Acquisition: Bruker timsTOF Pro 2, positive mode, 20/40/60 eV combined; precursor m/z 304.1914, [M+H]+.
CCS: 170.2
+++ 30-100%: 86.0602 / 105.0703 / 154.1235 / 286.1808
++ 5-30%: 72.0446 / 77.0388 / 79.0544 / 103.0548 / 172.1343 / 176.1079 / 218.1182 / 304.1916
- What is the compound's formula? C18H25NO3
- Write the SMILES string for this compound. Cc1ccccc1CC(=O)N1CCOCC1C1CCCC1O
